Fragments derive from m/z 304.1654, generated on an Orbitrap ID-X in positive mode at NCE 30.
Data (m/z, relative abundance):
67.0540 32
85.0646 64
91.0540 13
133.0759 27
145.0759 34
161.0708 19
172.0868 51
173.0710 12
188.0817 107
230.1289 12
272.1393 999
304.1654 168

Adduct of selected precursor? [M+H]+. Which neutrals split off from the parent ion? CH4O (methanol) to 272.1393. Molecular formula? C16H21N3O3. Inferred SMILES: C(OC)c1nc2ccccc2n1CC(=O)NCC1CCCO1.
